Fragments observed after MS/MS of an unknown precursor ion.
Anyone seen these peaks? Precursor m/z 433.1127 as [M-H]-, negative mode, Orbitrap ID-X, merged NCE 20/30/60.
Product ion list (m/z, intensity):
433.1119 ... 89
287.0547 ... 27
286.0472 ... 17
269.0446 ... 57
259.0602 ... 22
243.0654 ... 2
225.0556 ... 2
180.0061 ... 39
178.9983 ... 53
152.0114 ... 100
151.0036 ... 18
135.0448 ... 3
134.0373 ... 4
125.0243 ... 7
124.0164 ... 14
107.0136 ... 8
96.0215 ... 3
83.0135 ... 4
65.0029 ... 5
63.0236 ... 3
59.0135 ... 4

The [M-H]- assignment implies a neutral mass of 433.1127 + 1.0073 = 434.1200 Da.
Of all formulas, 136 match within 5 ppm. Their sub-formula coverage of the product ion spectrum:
C22H23FO6S +0.1 ppm, 100%
C18H22N6O3S2 +1.1 ppm, 100%
C21H22O10 -3.0 ppm, 100%
Parsimony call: C21H22O10 (-3.0 ppm, RDBE 11) beats C22H23FO6S, which covers the fragments equally but needs more heteroatom kinds.
Observed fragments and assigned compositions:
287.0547 C15H11O6-, loss of an anhydro-deoxyhexose (C6H10O4)
269.0446 C15H9O5-, loss of C6H12O5
180.0061 C8H4O5-, loss of C13H17O5
178.9983 C8H3O5-, loss of C13H18O5
152.0114 C7H4O4-, loss of C14H17O6
Natural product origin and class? Shikimates and Phenylpropanoids > Flavonoids
Reported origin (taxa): Vitis vinifera, Smilax glabra, Smilax china, Engelhardia roxburghiana and 1 more
Here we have Engeletin, C21H22O10, whose SMILES is CC1OC(OC2C(=O)c3c(O)cc(O)cc3OC2c2ccc(O)cc2)C(O)C(O)C1O.
